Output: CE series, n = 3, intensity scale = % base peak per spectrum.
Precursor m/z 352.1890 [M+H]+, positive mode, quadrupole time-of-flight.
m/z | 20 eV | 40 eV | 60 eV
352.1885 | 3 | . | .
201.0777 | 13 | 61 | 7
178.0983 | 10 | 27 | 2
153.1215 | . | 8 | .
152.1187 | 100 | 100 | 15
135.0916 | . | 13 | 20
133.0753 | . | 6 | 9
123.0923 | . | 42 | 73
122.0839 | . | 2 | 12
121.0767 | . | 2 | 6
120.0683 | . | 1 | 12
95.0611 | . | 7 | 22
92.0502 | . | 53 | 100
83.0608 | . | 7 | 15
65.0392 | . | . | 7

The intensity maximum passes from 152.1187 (C8H14N3+) at low energy to 92.0502 (C6H6N+) at high energy.
Q: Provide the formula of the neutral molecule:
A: C18H21N7O
Q: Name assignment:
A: 3-(1-methyl-1H-imidazol-2-yl)-N-{1-[(pyridin-4-yl)methyl]-1H-pyrazol-3-yl}pyrrolidine-1-carboxamide
Q: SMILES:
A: Cn1ccnc1C1CCN(C(=O)Nc2ccn(Cc3ccncc3)n2)C1
